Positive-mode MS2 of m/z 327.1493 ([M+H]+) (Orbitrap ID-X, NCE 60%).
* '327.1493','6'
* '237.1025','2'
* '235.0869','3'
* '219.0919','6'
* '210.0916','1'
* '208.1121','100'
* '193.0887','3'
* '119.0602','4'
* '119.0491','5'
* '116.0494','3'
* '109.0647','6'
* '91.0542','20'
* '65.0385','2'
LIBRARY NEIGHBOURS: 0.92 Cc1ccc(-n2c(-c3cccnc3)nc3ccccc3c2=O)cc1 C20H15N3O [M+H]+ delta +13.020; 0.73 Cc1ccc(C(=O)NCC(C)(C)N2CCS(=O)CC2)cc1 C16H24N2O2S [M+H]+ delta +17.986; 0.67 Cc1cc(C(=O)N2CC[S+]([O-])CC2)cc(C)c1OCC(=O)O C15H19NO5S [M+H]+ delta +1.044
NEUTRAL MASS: 326.1419
FORMULA: C22H18N2O
PRECURSOR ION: C22H19N2O+
FRAGMENTS: 219.0919 C15H11N2+; 119.0602 C7H7N2+; 91.0542 C7H7+
SMILES: Cc1cccc(-n2c(-c3ccccc3C)nc3ccccc3c2=O)c1
